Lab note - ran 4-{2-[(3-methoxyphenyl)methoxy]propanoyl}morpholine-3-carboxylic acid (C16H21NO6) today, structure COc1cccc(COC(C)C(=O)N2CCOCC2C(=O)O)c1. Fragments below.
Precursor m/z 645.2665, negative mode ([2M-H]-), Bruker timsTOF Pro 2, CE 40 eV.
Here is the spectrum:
DOMINANT, over 30% | 209.081	322.129 [C16H20NO6-]
INTERMEDIATE, 5 to 30% | 156.065 [C7H10NO3-]	209.087
CCS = 242.2
